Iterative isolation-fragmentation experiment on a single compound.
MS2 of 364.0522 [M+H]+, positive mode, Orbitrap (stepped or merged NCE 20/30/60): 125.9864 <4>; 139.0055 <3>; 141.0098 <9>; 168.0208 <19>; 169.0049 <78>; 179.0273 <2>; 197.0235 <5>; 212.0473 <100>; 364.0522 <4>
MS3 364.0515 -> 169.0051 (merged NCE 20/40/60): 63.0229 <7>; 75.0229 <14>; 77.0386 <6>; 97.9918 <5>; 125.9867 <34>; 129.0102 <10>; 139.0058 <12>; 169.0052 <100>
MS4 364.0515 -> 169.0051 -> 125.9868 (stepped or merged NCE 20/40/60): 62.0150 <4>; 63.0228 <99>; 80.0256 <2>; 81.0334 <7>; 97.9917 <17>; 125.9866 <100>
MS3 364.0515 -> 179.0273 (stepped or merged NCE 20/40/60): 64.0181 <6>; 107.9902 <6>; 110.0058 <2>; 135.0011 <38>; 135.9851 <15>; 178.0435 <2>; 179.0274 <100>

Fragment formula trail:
C16H15ClN3O3S+ -(C8H9N3OS)-> C8H6ClO2+ -(C2H3O)-> C6H3ClO+
C16H15ClN3O3S+ -(C8H8ClNO2)-> C8H7N2OS+
FORMULA	C16H14ClN3O3S
SMILES	O(C)c1cc(Cl)ccc1C(=O)NCCn1cnc2ccsc2c1=O
